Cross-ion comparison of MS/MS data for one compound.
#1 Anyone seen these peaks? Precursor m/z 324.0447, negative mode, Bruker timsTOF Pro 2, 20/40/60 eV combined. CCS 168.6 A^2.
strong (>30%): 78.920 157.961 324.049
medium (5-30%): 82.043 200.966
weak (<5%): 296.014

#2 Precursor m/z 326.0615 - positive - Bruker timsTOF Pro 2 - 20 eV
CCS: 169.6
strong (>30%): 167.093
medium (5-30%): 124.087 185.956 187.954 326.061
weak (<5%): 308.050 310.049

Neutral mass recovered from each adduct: 325.0520 from 324.0447 as [M-H]-; 325.0542 from 326.0615 as [M+H]+.
Q: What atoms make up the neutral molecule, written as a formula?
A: C12H16BrN5O
Q: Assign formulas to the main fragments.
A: from the [M+H]+ precursor, 185.956 C6H5BrNO+; 167.093 C7H11N4O+; 124.087 C6H10N3+
Q: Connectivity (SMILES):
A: CCn1cnnc1CCNC(=O)c1cc(Br)cn1C
